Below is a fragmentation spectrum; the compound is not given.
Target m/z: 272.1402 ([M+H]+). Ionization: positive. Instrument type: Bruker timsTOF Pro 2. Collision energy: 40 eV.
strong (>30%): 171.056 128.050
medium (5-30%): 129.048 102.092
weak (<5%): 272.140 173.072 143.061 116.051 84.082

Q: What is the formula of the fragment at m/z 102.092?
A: C5H12NO+
Q: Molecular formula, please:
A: C15H17N3O2
Q: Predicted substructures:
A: amide; alcohol; benzene ring; pyridine; pyrrolidine
Q: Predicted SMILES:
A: OC1CCN(C(=O)c2cnc3ccccc3c2N)C1C
